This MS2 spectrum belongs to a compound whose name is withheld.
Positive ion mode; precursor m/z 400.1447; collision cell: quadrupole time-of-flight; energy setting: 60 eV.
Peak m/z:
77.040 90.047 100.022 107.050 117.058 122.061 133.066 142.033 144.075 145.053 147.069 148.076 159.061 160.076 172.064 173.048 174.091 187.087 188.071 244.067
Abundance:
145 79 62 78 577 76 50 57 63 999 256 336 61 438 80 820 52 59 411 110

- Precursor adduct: [M+H]+
- Neutral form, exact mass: 399.1365
- Ion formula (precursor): C19H22N5O3S+
- Which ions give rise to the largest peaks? 244.067 C11H10N5S+; 142.033 C6H8NOS+; 107.050 C7H7O+; 100.022 C4H6NS+; 90.047 C7H6+; 77.040 C6H5+
- The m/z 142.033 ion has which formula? C6H8NOS+
- m/z 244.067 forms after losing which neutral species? C8H12O3
- Which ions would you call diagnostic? 77.040 = phenyl
- Candidate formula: C19H21N5O3S
- Anyone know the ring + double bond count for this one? 12
- Structural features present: amide, methoxy, benzene ring, morpholine, thiazole
- Top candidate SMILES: COc1ccc(-n2nnc(C(=O)N3CCOCC3c3nc(C)cs3)c2C)cc1
